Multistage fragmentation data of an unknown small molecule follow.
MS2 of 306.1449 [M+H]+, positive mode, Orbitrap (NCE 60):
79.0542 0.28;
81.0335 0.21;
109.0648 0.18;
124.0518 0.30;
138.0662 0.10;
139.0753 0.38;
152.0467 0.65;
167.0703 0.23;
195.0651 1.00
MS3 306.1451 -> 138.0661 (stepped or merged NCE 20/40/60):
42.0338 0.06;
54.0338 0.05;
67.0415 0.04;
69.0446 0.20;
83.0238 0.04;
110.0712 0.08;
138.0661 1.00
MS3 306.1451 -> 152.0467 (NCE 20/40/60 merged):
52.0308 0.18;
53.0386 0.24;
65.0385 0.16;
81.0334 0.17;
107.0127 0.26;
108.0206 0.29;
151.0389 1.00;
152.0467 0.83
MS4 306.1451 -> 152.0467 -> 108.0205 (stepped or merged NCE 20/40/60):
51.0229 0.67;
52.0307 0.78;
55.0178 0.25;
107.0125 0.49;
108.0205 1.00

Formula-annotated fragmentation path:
C15H20N3O4+ -(C9H12O3)-> C6H8N3O+
C15H20N3O4+ -(C7H12N3O)-> C8H8O3+ -(C2H4O)-> C6H4O2+
formula	C15H19N3O4
smiles	COc1cc(C(=O)Nc2cc(C)nn2C)cc(OC)c1OC
